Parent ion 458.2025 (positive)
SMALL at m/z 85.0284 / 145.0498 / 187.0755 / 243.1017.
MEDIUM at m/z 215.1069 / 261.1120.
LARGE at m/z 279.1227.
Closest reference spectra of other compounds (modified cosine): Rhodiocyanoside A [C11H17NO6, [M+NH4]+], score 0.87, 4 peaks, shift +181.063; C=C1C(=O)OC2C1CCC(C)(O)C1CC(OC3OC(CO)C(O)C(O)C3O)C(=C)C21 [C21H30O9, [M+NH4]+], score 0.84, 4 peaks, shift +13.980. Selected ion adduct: [M+NH4]+. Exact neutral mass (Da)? 440.1682. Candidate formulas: C21H28O10 (+1.0 ppm), C19H34Cl2F4S (-1.7 ppm), C14H32Cl2F2N6OS (-3.8 ppm); 113 CHNOPSFCl formulas within 5 ppm. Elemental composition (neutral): C21H28O10. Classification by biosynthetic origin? Terpenoids > Sesquiterpenoids > Guaiane sesquiterpenoids. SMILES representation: C1C(C)=C2C(=O)C=C(COC3OC(CO)C(O)C(O)C3O)C2C2OC(=O)C(C)C2C1O. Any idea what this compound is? Cichorioside B. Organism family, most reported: Asteraceae. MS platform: Orbitrap ID-X. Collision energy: NCE 20%.
